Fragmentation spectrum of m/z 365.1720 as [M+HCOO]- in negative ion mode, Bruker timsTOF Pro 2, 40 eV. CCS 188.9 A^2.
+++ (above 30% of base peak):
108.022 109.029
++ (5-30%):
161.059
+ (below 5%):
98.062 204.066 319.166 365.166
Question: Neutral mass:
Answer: 320.1736
Question: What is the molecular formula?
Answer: C17H24N2O4
Question: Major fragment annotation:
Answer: 319.166 C17H23N2O4-; 161.059 C10H9O2-; 109.029 C6H5O2-; 108.022 C6H4O2-
Question: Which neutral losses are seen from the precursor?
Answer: CH2O2 (formic acid from the adduct) to 319.166
Question: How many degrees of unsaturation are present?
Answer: 7
Question: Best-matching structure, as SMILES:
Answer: CC1(O)CCCN(C(=O)NCCC2COc3ccccc3O2)C1
Question: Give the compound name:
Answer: N-[2-(2,3-dihydro-1,4-benzodioxin-2-yl)ethyl]-3-hydroxy-3-methylpiperidine-1-carboxamide
